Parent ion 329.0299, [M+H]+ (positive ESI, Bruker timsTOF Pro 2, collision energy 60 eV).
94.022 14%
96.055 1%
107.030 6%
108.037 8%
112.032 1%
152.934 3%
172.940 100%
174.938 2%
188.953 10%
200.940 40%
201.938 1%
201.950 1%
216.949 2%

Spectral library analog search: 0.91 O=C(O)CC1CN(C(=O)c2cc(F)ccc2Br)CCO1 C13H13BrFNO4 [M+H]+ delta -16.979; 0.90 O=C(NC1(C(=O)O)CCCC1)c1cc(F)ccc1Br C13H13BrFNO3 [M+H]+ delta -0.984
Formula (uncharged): C13H14BrFN2O2
Main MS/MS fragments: 172.940 C6H3BrF+, 107.030 C7H4F+, 94.022 C6H3F+
Which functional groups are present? amide; lactam; benzene ring; aryl fluoride; aryl bromide
Proposed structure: c1(Br)cc(F)cc(C(=O)NCC2(C)CCC(=O)N2)c1
